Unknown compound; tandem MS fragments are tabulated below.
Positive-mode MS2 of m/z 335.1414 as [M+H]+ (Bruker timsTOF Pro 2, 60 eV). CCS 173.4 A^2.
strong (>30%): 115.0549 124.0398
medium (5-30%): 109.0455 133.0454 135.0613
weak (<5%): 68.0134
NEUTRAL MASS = 334.1329
FRAGMENTS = 135.0613 C9H8F+; 133.0454 C9H6F+; 124.0398 C6H6NO2+
DIAGNOSTIC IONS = 109.0455 = fluorobenzyl
FORMULA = C17H19FN2O4
RDBE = 9
GROUPS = ester, amide, methoxy, benzene ring, aryl fluoride
NAME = methyl 3-[(5-ethyl-1,3-oxazol-4-yl)formamido]-2-[(2-fluorophenyl)methyl]propanoate
SMILES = CCc1ocnc1C(=O)NCC(Cc1ccccc1F)C(=O)OC
